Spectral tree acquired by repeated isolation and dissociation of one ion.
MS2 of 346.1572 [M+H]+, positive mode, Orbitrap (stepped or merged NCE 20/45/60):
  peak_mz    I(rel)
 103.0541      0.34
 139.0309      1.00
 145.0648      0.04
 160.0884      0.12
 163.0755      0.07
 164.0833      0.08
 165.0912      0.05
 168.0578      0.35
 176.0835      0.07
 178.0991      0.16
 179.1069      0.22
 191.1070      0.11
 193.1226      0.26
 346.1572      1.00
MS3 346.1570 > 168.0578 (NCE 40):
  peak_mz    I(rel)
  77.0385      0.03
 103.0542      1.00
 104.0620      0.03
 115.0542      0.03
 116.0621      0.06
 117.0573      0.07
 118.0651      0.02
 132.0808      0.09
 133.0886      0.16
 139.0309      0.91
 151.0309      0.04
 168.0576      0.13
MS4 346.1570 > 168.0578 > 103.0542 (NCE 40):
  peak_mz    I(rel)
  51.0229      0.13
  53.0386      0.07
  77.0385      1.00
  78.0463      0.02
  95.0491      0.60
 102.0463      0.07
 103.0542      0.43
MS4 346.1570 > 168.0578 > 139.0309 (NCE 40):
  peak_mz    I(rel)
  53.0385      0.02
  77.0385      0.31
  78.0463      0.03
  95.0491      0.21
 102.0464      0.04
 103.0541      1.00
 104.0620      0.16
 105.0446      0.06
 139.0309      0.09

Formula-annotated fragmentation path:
C20H25ClNO2+ -(C11H14O2)-> C9H11ClN+ -(CH4ClN)-> C8H7+
C20H25ClNO2+ -(C11H14O2)-> C9H11ClN+ -(CH3N)-> C8H8Cl+
formula: C20H24ClNO2
smiles: COc1cc2c(cc1OC)C(C)N(CCc1ccc(Cl)cc1)CC2
name: 2-[2-(4-chlorophenyl)ethyl]-6,7-dimethoxy-1-methyl-1,2,3,4-tetrahydroisoquinoline
